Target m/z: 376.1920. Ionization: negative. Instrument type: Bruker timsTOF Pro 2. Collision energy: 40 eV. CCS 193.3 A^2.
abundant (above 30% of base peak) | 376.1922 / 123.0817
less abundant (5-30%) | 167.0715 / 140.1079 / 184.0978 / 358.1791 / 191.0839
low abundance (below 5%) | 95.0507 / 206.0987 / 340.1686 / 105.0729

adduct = [M-H]-
formula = C24H27NO3
smiles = c1ccc2c(c1)CC(c1ccccc1)N(C(=O)CC1CCC(C(=O)O)CC1)C2
name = 4-[2-oxo-2-(3-phenyl-1,2,3,4-tetrahydroisoquinolin-2-yl)ethyl]cyclohexane-1-carboxylic acid
